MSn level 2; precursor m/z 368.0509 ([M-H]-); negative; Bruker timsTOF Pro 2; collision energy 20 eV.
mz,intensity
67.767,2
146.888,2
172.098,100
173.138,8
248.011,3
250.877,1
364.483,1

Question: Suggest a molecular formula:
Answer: C16H20BrNO4
Question: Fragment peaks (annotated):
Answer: 172.098 C8H14NO3-
Question: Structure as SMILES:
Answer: O=C(O)CCN(C(=O)Cc1cccc(Br)c1)C1CCOCC1
